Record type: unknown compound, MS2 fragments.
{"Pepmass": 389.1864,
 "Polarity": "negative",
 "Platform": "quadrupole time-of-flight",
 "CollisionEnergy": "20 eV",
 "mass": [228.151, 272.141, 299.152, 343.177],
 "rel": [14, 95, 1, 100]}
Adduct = [M+HCOO]-
Formula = C18H24N4O3
Rdbe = 9
Smiles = COCc1nocc1C(=O)NCCC1CCN(c2ccncc2)CC1
